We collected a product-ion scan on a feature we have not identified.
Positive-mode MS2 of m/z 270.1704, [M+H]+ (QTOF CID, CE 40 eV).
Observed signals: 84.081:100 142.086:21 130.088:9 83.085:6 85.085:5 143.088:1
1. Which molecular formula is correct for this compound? C14H23NO4
2. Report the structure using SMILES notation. C1CCC(OCC(=O)N2CCCCC2C(=O)O)CC1
